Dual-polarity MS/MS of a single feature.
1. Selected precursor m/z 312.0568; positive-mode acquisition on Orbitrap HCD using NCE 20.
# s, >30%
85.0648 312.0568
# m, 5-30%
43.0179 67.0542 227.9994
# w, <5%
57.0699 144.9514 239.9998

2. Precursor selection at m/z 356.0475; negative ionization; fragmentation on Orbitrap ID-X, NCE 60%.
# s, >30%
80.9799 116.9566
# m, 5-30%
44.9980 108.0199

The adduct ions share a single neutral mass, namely 311.0495 from 312.0568 as [M+H]+; 311.0493 from 356.0475 as [M+HCOO]-.
1. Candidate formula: C13H14ClN3O2S
2. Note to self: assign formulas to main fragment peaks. from the [M+HCOO]- precursor, 116.9566 C4H2ClS-, 108.0199 C4H2N3O-, 80.9799 C4HS-
3. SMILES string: O1CCCC1Cn1cc(NC(=O)c2ccc(Cl)s2)cn1
